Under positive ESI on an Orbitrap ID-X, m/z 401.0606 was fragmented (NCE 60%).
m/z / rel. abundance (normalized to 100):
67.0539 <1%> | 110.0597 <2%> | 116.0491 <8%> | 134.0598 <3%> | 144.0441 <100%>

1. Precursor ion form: [M+H]+
2. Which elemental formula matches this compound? C18H17BrN4O2
3. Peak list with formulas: 144.0441 C9H6NO+; 134.0598 C8H8NO+; 116.0491 C8H6N+
4. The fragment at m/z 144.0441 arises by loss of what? C9H12BrN3O
5. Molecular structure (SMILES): C1CCC(Oc2ncc(Br)cn2)CN1C(=O)c1cc2ccccn2c1
